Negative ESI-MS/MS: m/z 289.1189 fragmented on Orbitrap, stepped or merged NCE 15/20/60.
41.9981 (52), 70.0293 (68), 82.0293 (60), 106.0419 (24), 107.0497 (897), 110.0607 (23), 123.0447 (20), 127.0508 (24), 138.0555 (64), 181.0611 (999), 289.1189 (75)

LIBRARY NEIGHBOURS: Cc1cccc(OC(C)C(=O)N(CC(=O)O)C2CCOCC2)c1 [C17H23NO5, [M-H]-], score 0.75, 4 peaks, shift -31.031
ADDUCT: [M-H]-
NEUTRAL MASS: 290.1267
FORMULA: C15H18N2O4
SMILES: Cc1ccc(OCCC(=O)NC2CCC(=O)NC2=O)cc1
